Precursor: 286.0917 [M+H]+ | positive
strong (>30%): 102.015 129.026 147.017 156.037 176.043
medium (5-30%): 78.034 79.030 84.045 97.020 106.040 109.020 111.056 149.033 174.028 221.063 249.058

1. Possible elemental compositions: C7H16ClN5O5 (+1.5 ppm), C8H11F4N5O2 (-1.6 ppm), C11H10F3N5O (+2.4 ppm), C8H12ClN9O (-3.2 ppm), C8H14F3N5OS (-9.4 ppm); 28 CHNOPSFCl formulas within 10 ppm
2. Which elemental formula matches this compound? C11H10F3N5O
3. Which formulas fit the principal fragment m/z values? 176.043 C6H5F3N3+, 147.017 C5H2F3N2+, 129.026 C5H3F2N2+
4. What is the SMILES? N(Cc1nc(C)cc(=O)[nH]1)c1nccc(C(F)(F)F)n1
5. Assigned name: 6-methyl-2-({[4-(trifluoromethyl)pyrimidin-2-yl]amino}methyl)-3,4-dihydropyrimidin-4-one
6. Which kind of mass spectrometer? Bruker timsTOF Pro 2
7. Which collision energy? 60 eV
8. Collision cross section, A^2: 153.5
